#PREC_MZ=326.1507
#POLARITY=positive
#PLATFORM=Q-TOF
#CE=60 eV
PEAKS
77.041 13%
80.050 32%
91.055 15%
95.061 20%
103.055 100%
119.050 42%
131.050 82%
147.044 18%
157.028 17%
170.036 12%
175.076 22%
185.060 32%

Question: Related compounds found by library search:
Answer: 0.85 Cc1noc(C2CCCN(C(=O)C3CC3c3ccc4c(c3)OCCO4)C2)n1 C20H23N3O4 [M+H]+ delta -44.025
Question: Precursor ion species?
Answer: [M+H]+
Question: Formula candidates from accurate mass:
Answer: C18H19N3O3 (+2.4 ppm), C13H20ClN7O (+5.0 ppm), C14H25ClFNO4 (-6.7 ppm), C11H16FN9O2 (+7.1 ppm); 39 CHNOPSFCl formulas within 10 ppm
Question: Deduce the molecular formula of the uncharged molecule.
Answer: C18H19N3O3
Question: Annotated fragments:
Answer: 185.060 C12H9O2+; 175.076 C11H11O2+; 147.044 C9H7O2+; 131.050 C9H7O+; 119.050 C8H7O+; 103.055 C8H7+; 95.061 C5H7N2+; 80.050 C5H6N+
Question: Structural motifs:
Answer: amide; benzene ring; pyrazole
Question: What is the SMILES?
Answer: O=C(C1CC1c1ccc2c(c1)OCCO2)N1CCc2[nH]ncc2C1
Question: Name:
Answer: 5-[2-(2,3-dihydro-1,4-benzodioxin-6-yl)cyclopropanecarbonyl]-1H,4H,5H,6H,7H-pyrazolo[4,3-c]pyridine
